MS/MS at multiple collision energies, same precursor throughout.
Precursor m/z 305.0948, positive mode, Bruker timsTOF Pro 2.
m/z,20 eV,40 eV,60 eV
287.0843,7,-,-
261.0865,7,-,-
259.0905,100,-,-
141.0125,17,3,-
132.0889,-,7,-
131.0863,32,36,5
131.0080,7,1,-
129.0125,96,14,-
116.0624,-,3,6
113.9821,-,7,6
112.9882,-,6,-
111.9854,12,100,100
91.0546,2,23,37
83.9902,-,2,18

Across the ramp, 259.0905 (C14H15N2OS+) is the base peak at the low end and 111.9854 (C4H2NOS+) at the high end.
adduct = [M+H]+
formula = C15H16N2O3S
smiles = CCC(CNC(=O)c1cscn1)(C(=O)O)c1ccccc1
